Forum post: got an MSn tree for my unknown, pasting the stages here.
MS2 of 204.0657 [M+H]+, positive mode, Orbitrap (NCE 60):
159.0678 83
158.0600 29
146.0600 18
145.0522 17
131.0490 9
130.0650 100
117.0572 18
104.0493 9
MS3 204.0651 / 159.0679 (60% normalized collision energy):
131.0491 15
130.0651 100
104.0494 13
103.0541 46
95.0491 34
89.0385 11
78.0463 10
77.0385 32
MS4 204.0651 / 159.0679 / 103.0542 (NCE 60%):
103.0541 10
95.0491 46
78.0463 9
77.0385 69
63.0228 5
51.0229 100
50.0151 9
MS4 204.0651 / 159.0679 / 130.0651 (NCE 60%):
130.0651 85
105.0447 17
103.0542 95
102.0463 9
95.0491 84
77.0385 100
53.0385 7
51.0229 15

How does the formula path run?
C11H10NO3+, minus CHO2 gives C10H9NO+, minus CHO gives C9H8N+
1. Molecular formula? C11H9NO3
2. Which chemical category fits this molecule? Organoheterocyclic compounds / Quinolines and derivatives
3. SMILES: O=C(O)Cn1ccc(=O)c2ccccc21
